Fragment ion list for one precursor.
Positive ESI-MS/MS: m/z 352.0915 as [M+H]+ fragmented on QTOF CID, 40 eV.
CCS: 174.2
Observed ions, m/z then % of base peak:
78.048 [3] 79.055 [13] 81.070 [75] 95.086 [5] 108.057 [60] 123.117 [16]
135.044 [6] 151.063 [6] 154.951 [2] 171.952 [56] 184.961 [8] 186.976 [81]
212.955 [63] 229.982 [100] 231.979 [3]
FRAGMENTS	229.982 C8H9BrNO2+; 212.955 C8H6BrO2+; 186.976 C7H8BrO+; 171.952 C6H5BrO+; 123.117 C9H15+; 108.057 C7H8O+; 81.070 C6H9+; 79.055 C6H7+
FORMULA	C17H22BrNO2
RDBE	7
NAME	N-(1-{bicyclo[2.2.1]heptan-2-yl}ethyl)-2-bromo-5-methoxybenzamide
SMILES	COc1ccc(Br)c(C(=O)NC(C)C2CC3CCC2C3)c1
